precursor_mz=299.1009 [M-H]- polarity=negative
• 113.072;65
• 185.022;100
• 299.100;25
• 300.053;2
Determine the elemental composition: C14H15F3N2O2
Write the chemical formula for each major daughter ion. 185.022 C9H4F3O-; 113.072 C5H9N2O-
SMILES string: NC(=O)C1CCN(C(=O)Cc2cccc(C(F)(F)F)c2)C1
Instrument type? Bruker timsTOF Pro 2
CE: stepped 20/40/60 eV
Collision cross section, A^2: 166.5
